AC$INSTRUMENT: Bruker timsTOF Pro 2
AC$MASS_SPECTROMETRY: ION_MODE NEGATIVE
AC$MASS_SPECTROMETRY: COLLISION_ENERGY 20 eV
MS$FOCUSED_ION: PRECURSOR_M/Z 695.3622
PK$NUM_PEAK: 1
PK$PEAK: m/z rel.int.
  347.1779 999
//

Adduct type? [2M-H]-
Neutral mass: 348.1849
Suggest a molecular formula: C19H25FN2O3
